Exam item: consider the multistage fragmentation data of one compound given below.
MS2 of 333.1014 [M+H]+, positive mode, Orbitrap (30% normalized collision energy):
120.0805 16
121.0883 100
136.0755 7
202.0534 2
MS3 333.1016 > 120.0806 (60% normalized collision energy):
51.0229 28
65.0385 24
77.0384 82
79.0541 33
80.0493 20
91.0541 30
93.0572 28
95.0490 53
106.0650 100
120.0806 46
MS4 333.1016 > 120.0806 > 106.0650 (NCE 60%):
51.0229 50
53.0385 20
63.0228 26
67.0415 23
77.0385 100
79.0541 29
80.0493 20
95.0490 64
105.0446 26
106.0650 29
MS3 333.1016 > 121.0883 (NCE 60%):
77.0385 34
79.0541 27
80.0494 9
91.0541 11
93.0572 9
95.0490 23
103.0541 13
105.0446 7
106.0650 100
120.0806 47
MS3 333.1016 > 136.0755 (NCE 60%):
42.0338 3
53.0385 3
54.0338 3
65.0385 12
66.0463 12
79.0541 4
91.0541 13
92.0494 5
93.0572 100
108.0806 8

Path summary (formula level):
C15H17N4O3S+ -(C7H7N3O3S)-> C8H10N+ -(CH2)-> C7H8N+
C15H17N4O3S+ -(C7H6N3O3S)-> C8H11N+
- Elemental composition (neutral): C15H16N4O3S
- Compound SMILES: Cc1ccc(NS(=O)(=O)c2cc3c(=O)n(C)ncn3c2)cc1C
- Best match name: N-(3,4-DIMETHYLPHENYL)-2-METHYL-1-OXO-1H,2H-PYRROLO[1,2-D][1,2,4]TRIAZINE-7-SULFONAMIDE
